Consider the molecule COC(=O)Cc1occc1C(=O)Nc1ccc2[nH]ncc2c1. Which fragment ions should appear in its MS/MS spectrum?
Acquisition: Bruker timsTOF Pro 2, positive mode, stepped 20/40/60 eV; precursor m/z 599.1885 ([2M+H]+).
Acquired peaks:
# INTENSE [over 30%]
139.039 [C7H7O3+],300.098 [C15H14N3O4+]
# MODERATE [5 to 30%]
134.070 [C7H8N3+],240.077 [C13H10N3O2+],268.071 [C14H10N3O3+]
# FAINT [up to 5%]
172.052
CCS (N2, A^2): 241.5
